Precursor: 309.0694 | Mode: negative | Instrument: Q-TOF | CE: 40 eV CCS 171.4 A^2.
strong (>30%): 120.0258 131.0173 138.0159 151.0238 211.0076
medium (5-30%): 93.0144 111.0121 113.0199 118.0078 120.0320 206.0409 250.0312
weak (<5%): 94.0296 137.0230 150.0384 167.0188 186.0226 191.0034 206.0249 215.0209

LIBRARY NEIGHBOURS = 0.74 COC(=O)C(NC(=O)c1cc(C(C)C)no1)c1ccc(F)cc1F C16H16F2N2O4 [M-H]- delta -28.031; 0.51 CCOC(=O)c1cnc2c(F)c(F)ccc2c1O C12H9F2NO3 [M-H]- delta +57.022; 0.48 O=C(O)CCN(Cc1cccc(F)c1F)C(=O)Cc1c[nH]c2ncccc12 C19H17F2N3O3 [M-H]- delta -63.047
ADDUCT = [M-H]-
FORMULA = C14H12F2N2O4
GROUPS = ester; amide; methoxy; benzene ring; aryl fluoride
SMILES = COC(=O)C(NC(=O)c1cc(C)no1)c1cc(F)ccc1F
